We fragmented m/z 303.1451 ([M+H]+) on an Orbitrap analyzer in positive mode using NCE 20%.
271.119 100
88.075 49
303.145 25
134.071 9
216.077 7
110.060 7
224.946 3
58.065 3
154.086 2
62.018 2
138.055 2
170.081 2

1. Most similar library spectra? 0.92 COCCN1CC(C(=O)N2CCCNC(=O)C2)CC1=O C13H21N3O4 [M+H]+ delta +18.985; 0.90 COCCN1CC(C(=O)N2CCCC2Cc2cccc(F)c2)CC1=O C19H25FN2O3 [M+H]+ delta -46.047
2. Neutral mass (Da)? 302.1379
3. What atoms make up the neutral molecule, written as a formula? C15H18N4O3
4. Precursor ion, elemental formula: C15H19N4O3+
5. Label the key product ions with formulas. 271.119 C14H15N4O2+, 216.077 C11H10N3O2+, 134.071 C7H8N3+, 110.060 C6H8NO+, 88.075 C4H10NO+
6. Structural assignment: COCCN1CC(C(=O)Nc2ccc3[nH]ncc3c2)CC1=O
